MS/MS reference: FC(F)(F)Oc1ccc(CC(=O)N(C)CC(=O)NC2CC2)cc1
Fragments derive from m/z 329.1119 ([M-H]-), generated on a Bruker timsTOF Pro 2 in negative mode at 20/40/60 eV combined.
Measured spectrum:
high [>30%]:
84.9914 [CF3O-]; 127.0881 [C6H11N2O-]; 175.0375 [C8H6F3O-]; 201.0169 [C9H4F3O2-]
mid [5-30%]:
132.0220 [C8H4O2-]
low [<5%]:
132.0194 [C6H3F3-]; 153.0646; 246.0740
